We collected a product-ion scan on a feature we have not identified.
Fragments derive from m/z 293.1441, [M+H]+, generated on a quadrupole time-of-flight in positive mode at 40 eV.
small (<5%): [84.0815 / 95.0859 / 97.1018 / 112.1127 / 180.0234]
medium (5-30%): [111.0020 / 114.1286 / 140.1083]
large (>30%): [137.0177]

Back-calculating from [M+H]+, 293.1441 - 1.0073 yields a neutral mass of 292.1368 Da.
With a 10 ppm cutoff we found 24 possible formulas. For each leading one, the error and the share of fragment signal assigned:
C11H21FN4O2S -0.3 ppm, 19%
C12H25N2O2PS -2.1 ppm, 19%
C14H20N4OS +3.6 ppm, 100%
C13H22ClFN2O2 +4.9 ppm, 100%
C12H22FN2O3P +5.5 ppm, 100%
Parsimony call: C14H20N4OS (+3.6 ppm, RDBE 7) beats C13H22ClFN2O2, which covers the fragments equally but needs more heteroatom kinds.
Fragments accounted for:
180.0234 C7H6N3OS+, loss of C7H15N
140.1083 C8H14NO+, loss of C6H7N3S
137.0177 C6H5N2S+, loss of C8H16N2O
114.1286 C7H16N+, loss of C7H5N3OS
112.1127 C7H14N+, loss of C7H7N3OS
For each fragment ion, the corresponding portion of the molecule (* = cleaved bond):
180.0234 *C(=O)NCc1cn2ccsc2n1
140.1083 *C(=O)N1CCCCCCC1
137.0177 *Cc1cn2ccsc2n1
114.1286 *N1CCCCCCC1
Final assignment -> N-({imidazo[2,1-b][1,3]thiazol-6-yl}methyl)azocane-1-carboxamide, C14H20N4OS, C1CCCCCCN1C(=O)NCc1cn2ccsc2n1
